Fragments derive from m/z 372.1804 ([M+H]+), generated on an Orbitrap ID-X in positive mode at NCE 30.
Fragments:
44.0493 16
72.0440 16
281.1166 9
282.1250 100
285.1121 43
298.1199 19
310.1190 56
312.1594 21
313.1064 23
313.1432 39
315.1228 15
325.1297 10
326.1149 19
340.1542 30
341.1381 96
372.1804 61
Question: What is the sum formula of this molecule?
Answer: C21H25NO5
Question: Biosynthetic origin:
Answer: Alkaloids > Tyrosine alkaloids
Question: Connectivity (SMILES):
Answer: CNC1CCc2cc(OC)c(OC)c(OC)c2-c2ccc(OC)c(=O)cc21
Question: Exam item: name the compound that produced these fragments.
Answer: Demecolcine
Question: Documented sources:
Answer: Colchicum autumnale, Colchicum robustum and 14 more
